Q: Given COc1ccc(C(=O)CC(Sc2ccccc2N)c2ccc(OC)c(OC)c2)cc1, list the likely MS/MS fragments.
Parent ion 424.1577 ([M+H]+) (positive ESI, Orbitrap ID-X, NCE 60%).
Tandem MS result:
m_z 92.0252 I 2 ion C6H4O+; m_z 95.0487 I 6 ion C6H7O+; m_z 125.0592 I 6 ion C7H9O2+; m_z 135.0435 I 100 ion C8H7O2+
